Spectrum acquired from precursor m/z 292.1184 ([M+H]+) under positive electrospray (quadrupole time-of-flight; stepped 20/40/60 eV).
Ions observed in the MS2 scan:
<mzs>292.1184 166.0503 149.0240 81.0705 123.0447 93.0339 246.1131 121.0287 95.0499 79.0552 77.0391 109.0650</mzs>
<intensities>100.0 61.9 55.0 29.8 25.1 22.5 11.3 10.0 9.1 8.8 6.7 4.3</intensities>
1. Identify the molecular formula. C15H17NO5
2. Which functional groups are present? carboxylic acid; amide; benzene ring
3. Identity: 4-(1,3-dioxaindane-5-amido)cyclohexane-1-carboxylic acid
4. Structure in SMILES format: O=C(NC1CCC(C(=O)O)CC1)c1ccc2c(c1)OCO2
